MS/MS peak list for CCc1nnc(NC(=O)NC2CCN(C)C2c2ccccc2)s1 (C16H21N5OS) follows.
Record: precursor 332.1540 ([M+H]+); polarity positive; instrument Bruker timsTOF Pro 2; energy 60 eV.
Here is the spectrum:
69.0089 29 C2HN2O+
91.0545 40 C7H7+
115.0552 35 C9H7+
117.0701 36 C9H9+
128.0544 100
129.0697 56 C10H9+
156.0235 45 C5H6N3OS+
160.1122 31 C11H14N+
